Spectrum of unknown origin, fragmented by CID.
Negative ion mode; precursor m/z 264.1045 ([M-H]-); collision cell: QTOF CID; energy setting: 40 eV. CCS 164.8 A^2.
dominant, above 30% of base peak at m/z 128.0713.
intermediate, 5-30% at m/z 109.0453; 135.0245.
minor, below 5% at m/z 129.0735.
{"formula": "C14H16FNO3", "name": "3-cyclopropyl-3-[2-(3-fluorophenyl)acetamido]propanoic acid", "smiles": "O=C(O)CC(NC(=O)Cc1cccc(F)c1)C1CC1"}
